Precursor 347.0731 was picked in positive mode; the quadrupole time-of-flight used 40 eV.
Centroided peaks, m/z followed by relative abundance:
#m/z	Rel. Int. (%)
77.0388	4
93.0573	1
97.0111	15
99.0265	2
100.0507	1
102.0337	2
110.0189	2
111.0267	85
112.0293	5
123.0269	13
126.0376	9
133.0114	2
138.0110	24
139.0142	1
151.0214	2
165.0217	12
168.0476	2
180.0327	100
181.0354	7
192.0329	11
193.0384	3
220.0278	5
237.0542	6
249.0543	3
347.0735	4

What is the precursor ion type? [M+H]+
Fragment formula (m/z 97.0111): C5H5S+
The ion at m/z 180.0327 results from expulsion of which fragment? C8H9NOS
Marker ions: 77.0388 = phenyl
Give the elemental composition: C16H15ClN4OS
Unsaturation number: 11
Groups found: amide, benzene ring, thiophene, aryl chloride
Write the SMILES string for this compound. O=C(Cn1ncnc1-c1ccccc1Cl)NCCc1cccs1
